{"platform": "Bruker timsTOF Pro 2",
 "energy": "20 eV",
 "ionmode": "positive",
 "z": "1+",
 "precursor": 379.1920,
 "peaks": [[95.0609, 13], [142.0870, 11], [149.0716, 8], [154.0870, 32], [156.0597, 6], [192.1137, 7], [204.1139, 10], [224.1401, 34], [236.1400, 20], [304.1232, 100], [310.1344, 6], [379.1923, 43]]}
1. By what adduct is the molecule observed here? [M+H]+
2. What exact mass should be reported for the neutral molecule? 378.1838
3. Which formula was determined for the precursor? C17H27N6O2S+
4. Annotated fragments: 304.1232 C14H18N5OS+, 224.1401 C11H18N3O2+, 154.0870 C8H12NO2+
5. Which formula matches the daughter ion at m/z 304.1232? C14H18N5OS+
6. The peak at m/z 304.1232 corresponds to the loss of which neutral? C3H9NO
7. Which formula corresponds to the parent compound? C17H26N6O2S
8. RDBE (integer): 8
9. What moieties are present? lactam, methoxy, aniline nitrogen, pyrazole
10. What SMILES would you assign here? COCCN1C(=O)CC(CNc2nc(C(C)C)ns2)C1c1cnn(C)c1
